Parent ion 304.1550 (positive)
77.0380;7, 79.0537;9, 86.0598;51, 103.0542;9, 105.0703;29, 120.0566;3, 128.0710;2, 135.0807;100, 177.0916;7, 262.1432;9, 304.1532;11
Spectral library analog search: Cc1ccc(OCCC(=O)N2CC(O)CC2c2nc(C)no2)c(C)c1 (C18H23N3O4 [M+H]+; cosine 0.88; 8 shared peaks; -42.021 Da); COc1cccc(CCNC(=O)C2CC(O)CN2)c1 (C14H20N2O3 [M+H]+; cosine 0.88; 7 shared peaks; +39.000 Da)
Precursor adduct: [M+H-NH3]+
Candidate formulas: C17H24N2O4 (+2.1 ppm), C15H26F2N2OS (+2.8 ppm), C18H25FN2S (+6.3 ppm), C15H23F3N2O2 (+9.7 ppm); 27 CHNOPSFCl formulas within 10 ppm
So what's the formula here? C17H24N2O4
What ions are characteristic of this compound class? 77.0380 = phenyl
Proposed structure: COc1ccccc1C(C)CC(=O)N1CCOCC1CC(N)=O
Instrument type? Bruker timsTOF Pro 2
CE: stepped 20/40/60 eV
Collision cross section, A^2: 162.8
